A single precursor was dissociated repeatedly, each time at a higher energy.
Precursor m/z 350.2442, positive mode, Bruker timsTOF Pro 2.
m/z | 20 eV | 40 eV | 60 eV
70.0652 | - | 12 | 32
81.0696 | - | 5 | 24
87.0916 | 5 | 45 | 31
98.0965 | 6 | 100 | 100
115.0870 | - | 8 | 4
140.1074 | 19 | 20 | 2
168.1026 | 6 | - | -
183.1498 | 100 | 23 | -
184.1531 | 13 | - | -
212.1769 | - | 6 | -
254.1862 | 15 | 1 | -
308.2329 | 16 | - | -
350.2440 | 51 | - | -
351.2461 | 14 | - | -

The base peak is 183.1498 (C10H19N2O+) when the collision energy is low and 98.0965 (C6H12N+) when it is high.
Anyone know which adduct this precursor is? [M+H]+. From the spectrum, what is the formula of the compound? C19H31N3O3. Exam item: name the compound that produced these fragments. (2R)-3-cyclobutyl-N-[1-(2-cyclobutylacetyl)pyrrolidin-3-yl]-2-acetamidopropanamide. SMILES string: CC(=O)NC(CC1CCC1)C(=O)NC1CCN(C(=O)CC2CCC2)C1.
